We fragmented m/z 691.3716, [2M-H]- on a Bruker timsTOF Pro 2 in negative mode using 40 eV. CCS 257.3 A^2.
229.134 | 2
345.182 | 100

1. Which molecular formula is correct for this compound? C19H26N2O4
2. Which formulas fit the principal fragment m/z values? 345.182 C19H25N2O4-
3. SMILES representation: CC(CC(=O)O)N1CCN(C(=O)c2cccc3c2OCC3(C)C)CC1
